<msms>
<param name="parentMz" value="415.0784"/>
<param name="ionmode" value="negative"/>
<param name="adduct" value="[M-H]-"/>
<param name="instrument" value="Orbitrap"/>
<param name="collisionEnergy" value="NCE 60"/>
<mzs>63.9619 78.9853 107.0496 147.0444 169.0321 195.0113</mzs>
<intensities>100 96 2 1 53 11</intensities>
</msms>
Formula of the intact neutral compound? C20H20N2O4S2. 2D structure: COc1ccc(-c2nc(NC(=O)CS(=O)(=O)c3ccc(C)cc3)sc2C)cc1.
